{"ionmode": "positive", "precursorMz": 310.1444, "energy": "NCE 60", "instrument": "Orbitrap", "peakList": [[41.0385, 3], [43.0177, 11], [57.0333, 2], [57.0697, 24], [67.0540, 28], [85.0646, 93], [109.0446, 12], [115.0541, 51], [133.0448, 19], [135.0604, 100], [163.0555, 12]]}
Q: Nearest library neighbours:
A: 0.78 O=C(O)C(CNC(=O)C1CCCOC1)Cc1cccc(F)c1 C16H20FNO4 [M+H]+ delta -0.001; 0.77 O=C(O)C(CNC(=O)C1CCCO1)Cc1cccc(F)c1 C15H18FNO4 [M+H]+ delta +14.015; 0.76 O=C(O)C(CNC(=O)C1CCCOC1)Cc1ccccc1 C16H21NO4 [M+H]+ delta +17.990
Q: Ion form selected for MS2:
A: [M+H]+
Q: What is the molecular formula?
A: C16H20FNO4
Q: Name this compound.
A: 2-[(3-fluorophenyl)methyl]-3-[(oxan-2-yl)formamido]propanoic acid
Q: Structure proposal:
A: O=C(O)C(CNC(=O)C1CCCCO1)Cc1cccc(F)c1
